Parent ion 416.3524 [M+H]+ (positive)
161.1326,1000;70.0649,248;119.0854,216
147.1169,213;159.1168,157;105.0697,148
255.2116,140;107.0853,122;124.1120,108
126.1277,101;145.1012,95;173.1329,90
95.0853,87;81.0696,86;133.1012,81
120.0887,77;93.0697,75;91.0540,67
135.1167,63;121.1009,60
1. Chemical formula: C27H45NO2
2. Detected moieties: alcohol; secondary amine; piperidine; steroid-type tetracycle
3. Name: Tomatidine
4. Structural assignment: C1(C)CCC2(NC1)OC1CC3C4CCC5CC(O)CCC5(C)C4CCC3(C)C1C2C
5. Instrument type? Orbitrap ID-X
6. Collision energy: NCE 60
